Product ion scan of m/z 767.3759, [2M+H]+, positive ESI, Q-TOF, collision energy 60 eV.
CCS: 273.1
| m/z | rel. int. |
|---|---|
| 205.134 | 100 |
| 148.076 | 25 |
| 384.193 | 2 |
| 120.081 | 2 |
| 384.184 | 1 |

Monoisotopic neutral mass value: 383.1845. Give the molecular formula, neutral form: C21H25N3O4. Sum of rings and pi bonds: 11. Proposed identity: 4-[({1-[(2,3-dihydro-1,4-benzodioxin-6-yl)carbamoyl]ethyl}(methyl)amino)methyl]-N-methylbenzamide. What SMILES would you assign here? CNC(=O)c1ccc(CN(C)C(C)C(=O)Nc2ccc3c(c2)OCCO3)cc1.
